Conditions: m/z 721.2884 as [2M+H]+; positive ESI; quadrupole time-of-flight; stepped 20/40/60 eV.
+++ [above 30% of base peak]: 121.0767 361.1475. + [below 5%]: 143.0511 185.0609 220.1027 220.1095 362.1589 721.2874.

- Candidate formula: C18H18F2N4O2
- Major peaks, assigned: 361.1475 C18H19F2N4O2+
- What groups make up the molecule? amide; lactam; benzene ring; pyrazole; aryl fluoride
- SMILES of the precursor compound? O=C(NC1CCc2[nH]ncc2C1)C1CC(=O)N(c2ccc(F)cc2F)C1
- Title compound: 1-(2,4-difluorophenyl)-5-oxo-N-(4,5,6,7-tetrahydro-1H-indazol-5-yl)pyrrolidine-3-carboxamide
